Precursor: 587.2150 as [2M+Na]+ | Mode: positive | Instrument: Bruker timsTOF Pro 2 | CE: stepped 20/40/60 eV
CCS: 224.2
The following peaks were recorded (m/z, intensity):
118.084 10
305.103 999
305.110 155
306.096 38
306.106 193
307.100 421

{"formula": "C14H19ClN2O2", "groups": "amide; tertiary amine; benzene ring; pyrrolidine; aryl chloride", "smiles": "C1C(C)C(C(N)=O)CN1CCOc1ccc(Cl)cc1", "name": "(3S,4S)-1-[2-(4-chlorophenoxy)ethyl]-4-methylpyrrolidine-3-carboxamide"}
